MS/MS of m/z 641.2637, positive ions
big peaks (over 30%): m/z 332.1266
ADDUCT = [2M+Na]+
NEUTRAL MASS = 309.1365
FORMULA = C19H19NO3
FRAGMENTS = 332.1266 C19H19NNaO3+
INSTRUMENT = Bruker timsTOF Pro 2
COLLISION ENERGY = 20 eV
CCS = 253.2
